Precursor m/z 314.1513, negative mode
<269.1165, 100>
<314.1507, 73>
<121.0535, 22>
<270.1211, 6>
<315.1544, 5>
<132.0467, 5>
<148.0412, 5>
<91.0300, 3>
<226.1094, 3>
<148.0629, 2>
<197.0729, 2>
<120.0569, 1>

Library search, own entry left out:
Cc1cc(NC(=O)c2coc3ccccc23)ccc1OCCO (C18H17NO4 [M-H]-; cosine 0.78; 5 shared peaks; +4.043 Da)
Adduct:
[M-H]-
Computed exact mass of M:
315.1583
Formula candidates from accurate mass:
C17H21N3O3 (+0.9 ppm), C14H22FN3O4 (-2.7 ppm), C9H26ClN7OS (-7.1 ppm), C11H26ClN3O5 (+7.9 ppm), C13H17N9O (+9.4 ppm); 34 CHNOPSFCl formulas within 10 ppm
Identify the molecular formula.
C17H21N3O3
Annotated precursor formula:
C17H20N3O3-
Which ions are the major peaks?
148.0412 C8H6NO2-, 132.0467 C8H6NO-, 121.0535 C7H7NO-, 91.0300 C5H3N2-
Assigned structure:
Cc1cc(NC(=O)c2[nH]nc3c2CCCC3)ccc1OCCO
Which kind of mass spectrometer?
Bruker timsTOF Pro 2
Energy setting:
20/40/60 eV combined
Collision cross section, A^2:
197.7
